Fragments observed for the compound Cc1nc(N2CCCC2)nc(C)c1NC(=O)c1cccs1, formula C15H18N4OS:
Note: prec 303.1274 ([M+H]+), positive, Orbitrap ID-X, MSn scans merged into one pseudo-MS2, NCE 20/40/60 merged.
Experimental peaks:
major at m/z 110.9898 [C5H3OS+], 303.1273 [C15H19N4OS+].
moderate at m/z 82.9949 [C4H3S+], 164.1055 [C8H12N4+], 177.0770 [C8H9N4O+], 191.1290 [C10H15N4+], 192.1368 [C10H16N4+], 219.1241 [C11H15N4O+], 261.0804 [C12H13N4OS+], 301.1118.
minor at m/z 95.0603, 123.0789 [C6H9N3+], 149.0820 [C7H9N4+], 152.1180, 166.0321, 217.1084 [C11H13N4O+].
